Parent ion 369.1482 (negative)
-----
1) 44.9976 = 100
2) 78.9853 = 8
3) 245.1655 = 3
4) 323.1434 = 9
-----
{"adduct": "[M+HCOO]-", "formula": "C16H24N2O3S", "smiles": "O=S(C)(=O)N(CC(=O)NC1CCCC1)c1cccc(C)c1C", "instrument": "Orbitrap ID-X", "collision_energy": "NCE 20%"}
